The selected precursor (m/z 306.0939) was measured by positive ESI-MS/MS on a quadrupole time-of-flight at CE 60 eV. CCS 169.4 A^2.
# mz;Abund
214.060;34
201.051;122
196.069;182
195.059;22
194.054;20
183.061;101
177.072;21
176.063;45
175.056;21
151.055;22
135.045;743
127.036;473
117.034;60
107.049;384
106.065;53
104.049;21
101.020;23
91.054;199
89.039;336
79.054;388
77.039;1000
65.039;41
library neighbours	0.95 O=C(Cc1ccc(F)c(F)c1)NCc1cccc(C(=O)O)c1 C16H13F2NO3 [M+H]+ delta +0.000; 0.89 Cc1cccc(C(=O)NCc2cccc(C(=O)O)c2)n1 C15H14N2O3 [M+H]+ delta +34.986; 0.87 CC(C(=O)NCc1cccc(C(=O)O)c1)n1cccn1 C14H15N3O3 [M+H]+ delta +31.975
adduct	[M+H]+
formula	C16H13F2NO3
fragments	135.045 C8H7O2+, 127.036 C7H5F2+, 77.039 C6H5+
diagnostic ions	91.054 = benzyl/tropylium, 77.039 = phenyl
groups	carboxylic acid; amide; benzene ring; aryl fluoride
smiles	O=C(Cc1cc(F)ccc1F)NCc1cccc(C(=O)O)c1
name	3-{[2-(2,5-difluorophenyl)acetamido]methyl}benzoic acid
